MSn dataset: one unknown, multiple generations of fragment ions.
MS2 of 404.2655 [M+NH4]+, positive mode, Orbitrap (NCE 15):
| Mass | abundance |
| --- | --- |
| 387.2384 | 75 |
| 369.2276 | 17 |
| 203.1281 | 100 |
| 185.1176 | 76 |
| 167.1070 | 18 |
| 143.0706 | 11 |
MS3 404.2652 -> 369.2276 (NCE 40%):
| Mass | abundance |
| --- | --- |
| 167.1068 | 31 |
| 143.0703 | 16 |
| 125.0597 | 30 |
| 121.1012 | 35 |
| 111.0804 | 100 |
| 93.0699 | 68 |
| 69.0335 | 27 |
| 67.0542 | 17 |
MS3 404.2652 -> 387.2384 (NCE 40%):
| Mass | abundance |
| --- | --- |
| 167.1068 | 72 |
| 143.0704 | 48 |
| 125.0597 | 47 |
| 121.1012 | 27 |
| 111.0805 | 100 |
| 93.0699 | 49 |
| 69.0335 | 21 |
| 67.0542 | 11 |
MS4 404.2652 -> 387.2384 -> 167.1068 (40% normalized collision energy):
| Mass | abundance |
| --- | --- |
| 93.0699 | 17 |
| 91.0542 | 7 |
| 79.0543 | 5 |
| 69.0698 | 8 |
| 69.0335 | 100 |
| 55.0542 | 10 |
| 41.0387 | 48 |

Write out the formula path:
C20H38NO7+ -(H5NO)-> C20H33O6+
C20H38NO7+ -(H3N)-> C20H35O7+ -(C10H20O5)-> C10H15O2+
FORMULA	C20H34O7
SMILES	CC(O)CC1CCC(C(C)C(=O)OC(C)CC2CCC(C(C)C(=O)O)O2)O1
NAME	2-[5-[2-[2-[5-(2-hydroxypropyl)oxolan-2-yl]propanoyloxy]propyl]oxolan-2-yl]propanoic acid
